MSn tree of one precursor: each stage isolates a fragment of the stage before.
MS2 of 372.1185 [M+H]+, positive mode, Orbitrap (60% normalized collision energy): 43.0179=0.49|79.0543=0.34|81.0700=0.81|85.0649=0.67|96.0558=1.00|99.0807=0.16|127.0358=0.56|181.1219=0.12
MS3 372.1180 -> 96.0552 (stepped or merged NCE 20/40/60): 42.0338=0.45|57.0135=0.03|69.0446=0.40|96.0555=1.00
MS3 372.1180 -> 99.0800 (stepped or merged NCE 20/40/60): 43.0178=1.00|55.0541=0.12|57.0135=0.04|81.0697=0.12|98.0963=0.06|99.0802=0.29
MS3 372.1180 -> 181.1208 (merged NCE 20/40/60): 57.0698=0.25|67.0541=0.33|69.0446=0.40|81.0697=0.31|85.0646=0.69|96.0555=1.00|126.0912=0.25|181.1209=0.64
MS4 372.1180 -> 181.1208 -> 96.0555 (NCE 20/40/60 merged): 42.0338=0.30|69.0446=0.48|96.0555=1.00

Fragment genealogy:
C16H20F2N3O3S+ -(C12H14F2O3S)-> C4H6N3+
C16H20F2N3O3S+ -(C10H9F2N3O2S)-> C6H11O+
C16H20F2N3O3S+ -(C7H5F2O2S)-> C9H15N3O+ -(C5H9O)-> C4H6N3+
1. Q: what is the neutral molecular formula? C16H19F2N3O3S
2. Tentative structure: O=S(=O)(Cc1cc(F)ccc1F)Nc1cnn(CC2CCCCO2)c1
